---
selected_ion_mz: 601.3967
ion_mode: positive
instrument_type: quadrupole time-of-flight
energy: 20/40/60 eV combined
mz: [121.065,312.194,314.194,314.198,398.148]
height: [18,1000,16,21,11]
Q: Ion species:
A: [2M+Na]+
Q: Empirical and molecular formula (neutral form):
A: C18H27NO2
Q: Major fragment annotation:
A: 312.194 C18H27NNaO2+
Q: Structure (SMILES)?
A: Cc1cc(C)c(C(=O)NCCC2CCOC(C)C2)c(C)c1
